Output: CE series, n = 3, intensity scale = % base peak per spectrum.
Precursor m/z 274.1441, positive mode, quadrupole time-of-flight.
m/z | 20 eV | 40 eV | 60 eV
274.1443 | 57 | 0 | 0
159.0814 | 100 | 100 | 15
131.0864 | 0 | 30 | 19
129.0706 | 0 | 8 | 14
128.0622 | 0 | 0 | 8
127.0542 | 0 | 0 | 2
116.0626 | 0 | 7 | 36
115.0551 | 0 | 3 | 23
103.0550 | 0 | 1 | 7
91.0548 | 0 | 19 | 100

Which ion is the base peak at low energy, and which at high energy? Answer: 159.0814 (C11H11O+) and 91.0548 (C7H7+), respectively.
Question: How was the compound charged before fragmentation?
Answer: [M+H]+
Question: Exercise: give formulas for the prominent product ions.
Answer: 159.0814 C11H11O+, 131.0864 C10H11+, 129.0706 C10H9+, 116.0626 C9H8+, 115.0551 C9H7+, 91.0548 C7H7+
Question: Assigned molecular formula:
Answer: C16H19NO3
Question: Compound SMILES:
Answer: O=C(O)C1CCN(C(=O)c2ccc3c(c2)CCCC3)C1
